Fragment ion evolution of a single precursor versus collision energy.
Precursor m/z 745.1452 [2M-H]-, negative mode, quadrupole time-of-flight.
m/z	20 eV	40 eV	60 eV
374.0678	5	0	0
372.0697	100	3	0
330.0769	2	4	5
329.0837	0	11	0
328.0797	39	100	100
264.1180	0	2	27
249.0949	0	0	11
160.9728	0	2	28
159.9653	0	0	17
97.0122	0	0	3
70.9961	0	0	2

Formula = C14H19N3O5S2
Name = 5-{[1-(2-methoxyethyl)-3,5-dimethyl-1H-pyrazol-4-yl]sulfamoyl}-3-methylthiophene-2-carboxylic acid
Smiles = COCCn1nc(C)c(NS(=O)(=O)c2cc(C)c(C(=O)O)s2)c1C
